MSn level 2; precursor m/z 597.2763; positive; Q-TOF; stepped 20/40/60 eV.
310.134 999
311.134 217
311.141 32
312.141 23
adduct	[2M+Na]+
neutral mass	287.1434
formula	C16H18FN3O
